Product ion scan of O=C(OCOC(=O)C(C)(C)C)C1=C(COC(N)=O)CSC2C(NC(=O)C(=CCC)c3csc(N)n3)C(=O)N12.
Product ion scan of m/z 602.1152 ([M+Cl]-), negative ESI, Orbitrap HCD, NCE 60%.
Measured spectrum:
strong (>30%): 57.9751 101.0602 149.0711 174.0664 180.0227 208.0538
medium (5-30%): 97.9939 146.0348 153.0480 158.0715 162.0666 163.0199 165.0482 167.0276 176.0824 177.0662 202.0613 207.0094 236.0482
